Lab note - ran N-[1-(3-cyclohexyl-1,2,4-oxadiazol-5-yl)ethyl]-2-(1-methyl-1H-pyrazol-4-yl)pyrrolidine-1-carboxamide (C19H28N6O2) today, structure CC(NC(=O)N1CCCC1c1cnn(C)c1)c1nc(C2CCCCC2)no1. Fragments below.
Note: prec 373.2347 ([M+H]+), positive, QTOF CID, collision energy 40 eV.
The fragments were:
135.0922 100 C8H11N2+
151.0870 69 C8H11N2O+
178.0979 56 C9H12N3O+
70.0658 40 C4H8N+
125.1079 16 C7H13N2+
108.0814 9 C7H10N+
94.0657 9 C6H8N+
151.1236 8 C9H15N2+
Collision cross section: 195.6
